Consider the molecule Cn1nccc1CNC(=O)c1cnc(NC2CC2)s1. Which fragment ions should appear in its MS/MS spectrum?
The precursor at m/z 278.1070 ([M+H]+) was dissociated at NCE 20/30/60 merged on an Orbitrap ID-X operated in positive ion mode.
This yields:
mz,intensity,formula
68.0492,35,
83.0602,119,C4H7N2+
95.0602,999,C5H7N2+
100.0087,72,C3H4N2S+
141.0481,88,C6H9N2S+
167.0274,279,C7H7N2OS+
196.0540,191,C8H10N3OS+
278.1072,332,C12H16N5OS+
